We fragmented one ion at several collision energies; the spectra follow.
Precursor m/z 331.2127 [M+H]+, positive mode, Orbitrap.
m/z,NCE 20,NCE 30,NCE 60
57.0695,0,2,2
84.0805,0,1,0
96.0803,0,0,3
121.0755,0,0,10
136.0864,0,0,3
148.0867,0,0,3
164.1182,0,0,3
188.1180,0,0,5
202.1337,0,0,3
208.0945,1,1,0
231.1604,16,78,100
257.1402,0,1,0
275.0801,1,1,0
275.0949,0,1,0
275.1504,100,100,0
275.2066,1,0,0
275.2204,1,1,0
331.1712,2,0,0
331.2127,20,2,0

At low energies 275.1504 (C14H19N4O2+) dominates the spectrum; 231.1604 (C13H19N4+) does so at high energies.
Can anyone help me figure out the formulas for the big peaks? 275.1504 C14H19N4O2+, 231.1604 C13H19N4+, 121.0755 C7H9N2+. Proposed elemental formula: C18H26N4O2. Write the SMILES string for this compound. CC(C)(C)OC(=O)N1CC2CN(c3cc4c(nn3)CCC4)CC2C1.
